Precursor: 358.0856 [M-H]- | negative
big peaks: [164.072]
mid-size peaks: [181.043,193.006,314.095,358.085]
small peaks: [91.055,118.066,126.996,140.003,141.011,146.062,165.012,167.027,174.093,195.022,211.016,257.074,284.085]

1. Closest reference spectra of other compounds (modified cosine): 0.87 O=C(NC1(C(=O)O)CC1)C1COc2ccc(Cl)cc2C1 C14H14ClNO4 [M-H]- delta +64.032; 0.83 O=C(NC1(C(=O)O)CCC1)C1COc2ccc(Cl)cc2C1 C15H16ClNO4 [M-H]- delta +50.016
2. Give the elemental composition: C19H18ClNO4
3. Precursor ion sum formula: C19H17ClNO4-
4. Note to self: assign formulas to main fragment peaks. 314.095 C18H17ClNO2-, 193.006 C10H6ClO2-, 181.043 C10H10ClO-, 167.027 C9H8ClO-, 164.072 C9H10NO2-
5. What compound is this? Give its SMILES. O=C(O)CN(Cc1ccccc1)C(=O)C1COc2ccc(Cl)cc2C1
6. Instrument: Bruker timsTOF Pro 2
7. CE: 20/40/60 eV combined
8. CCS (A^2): 182.9
